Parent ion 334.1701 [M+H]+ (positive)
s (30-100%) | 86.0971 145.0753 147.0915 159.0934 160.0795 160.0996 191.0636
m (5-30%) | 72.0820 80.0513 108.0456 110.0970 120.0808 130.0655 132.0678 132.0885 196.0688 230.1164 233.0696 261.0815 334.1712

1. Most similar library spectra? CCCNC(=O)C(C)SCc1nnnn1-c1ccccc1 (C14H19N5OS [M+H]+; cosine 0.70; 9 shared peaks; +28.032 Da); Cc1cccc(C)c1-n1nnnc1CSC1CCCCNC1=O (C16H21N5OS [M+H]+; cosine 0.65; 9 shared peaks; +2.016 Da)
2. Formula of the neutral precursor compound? C16H23N5OS
3. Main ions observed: 160.0795 C7H14NOS+, 86.0971 C5H12N+, 72.0820 C4H10N+
4. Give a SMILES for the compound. CCN(CC)C(=O)CSCc1nnnn1-c1c(C)cccc1C
5. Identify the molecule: 2-({[1-(2,6-dimethylphenyl)-1H-1,2,3,4-tetrazol-5-yl]methyl}sulfanyl)-N,N-diethylacetamide
6. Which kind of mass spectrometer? Bruker timsTOF Pro 2
7. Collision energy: 20/40/60 eV combined
8. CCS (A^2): 179.4
